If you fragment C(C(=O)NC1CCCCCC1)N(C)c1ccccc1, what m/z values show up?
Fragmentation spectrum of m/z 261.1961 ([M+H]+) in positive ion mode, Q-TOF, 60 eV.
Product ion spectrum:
# LARGE, over 30%
77.0389, 104.0498, 105.0576, 120.0813
# MEDIUM, 5 to 30%
79.0543, 91.0545, 93.0573, 93.0698, 103.0548, 118.0657
# SMALL, up to 5%
94.0653
CCS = 169.9
